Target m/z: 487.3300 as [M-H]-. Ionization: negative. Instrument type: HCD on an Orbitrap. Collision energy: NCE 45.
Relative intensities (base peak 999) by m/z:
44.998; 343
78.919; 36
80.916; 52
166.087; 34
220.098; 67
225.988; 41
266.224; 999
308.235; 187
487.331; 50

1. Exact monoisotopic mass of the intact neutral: 488.3363
2. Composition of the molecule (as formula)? C27H44N4O4
3. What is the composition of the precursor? C27H43N4O4-
4. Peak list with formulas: 308.235 C17H30N3O2-, 266.224 C15H28N3O-, 44.998 CHO2-
5. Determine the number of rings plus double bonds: 8
